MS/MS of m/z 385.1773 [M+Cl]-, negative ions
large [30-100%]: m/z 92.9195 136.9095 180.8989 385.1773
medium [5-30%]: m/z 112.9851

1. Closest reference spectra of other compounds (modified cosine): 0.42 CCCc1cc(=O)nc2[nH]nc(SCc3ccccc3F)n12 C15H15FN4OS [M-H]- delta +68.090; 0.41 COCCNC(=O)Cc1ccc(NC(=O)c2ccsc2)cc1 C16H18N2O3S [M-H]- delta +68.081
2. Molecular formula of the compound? C20H30O5
3. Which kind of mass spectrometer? Orbitrap ID-X
4. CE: NCE 20/30/60 merged
